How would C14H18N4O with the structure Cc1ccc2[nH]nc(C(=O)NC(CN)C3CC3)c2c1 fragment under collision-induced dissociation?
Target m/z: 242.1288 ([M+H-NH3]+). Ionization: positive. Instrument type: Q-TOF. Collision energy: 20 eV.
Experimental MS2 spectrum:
84.081 7
158.072 27
159.056 100
242.130 55
CCS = 156.2
